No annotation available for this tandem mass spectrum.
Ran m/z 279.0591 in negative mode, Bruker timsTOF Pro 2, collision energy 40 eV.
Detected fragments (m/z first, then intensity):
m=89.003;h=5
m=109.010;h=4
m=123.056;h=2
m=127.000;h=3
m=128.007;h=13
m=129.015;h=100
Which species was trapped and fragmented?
[M-H]-
What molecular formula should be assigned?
C13H10F2N2O3
What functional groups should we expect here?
amide, phenol, benzene ring, pyridine, aryl fluoride
Translate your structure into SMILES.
Cc1cc(NC(=O)c2cc(F)c(O)c(F)c2)c[nH]c1=O
